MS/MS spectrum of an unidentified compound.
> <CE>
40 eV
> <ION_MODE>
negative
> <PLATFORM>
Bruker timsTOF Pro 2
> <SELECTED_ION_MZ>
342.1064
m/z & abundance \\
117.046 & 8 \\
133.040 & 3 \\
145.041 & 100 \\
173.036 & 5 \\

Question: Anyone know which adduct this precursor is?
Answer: [M-H]-
Question: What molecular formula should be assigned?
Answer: C18H15F2N3O2
Question: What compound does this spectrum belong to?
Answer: 1-[2-(5,8-difluoro-1,2,3,4-tetrahydroisoquinolin-2-yl)-2-oxoethyl]-2,3-dihydro-1H-1,3-benzodiazol-2-one
Question: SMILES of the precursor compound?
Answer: O=C(Cn1c(=O)[nH]c2ccccc21)N1CCc2c(F)ccc(F)c2C1
